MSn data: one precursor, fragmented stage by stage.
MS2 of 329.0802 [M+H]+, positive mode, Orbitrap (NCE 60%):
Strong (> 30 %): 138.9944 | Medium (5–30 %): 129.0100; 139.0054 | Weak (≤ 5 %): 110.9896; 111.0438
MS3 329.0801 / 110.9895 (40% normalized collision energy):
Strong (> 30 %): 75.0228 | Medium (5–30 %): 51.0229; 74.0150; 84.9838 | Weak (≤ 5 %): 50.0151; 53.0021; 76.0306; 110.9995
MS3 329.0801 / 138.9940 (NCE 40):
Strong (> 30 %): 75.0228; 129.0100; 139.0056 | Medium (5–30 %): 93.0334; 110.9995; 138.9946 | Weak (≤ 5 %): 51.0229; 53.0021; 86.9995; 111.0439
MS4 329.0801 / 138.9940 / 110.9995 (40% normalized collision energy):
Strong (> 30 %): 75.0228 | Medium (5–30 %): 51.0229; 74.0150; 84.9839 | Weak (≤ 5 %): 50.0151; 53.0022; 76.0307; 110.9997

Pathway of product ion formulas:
C16H14ClN4O2+, minus C9H10N4O gives C7H4ClO+, minus CO gives C6H4Cl+
What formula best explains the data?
C16H13ClN4O2
SMILES:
COc1ccc(-c2nc(N)n(C(=O)c3ccccc3Cl)n2)cc1
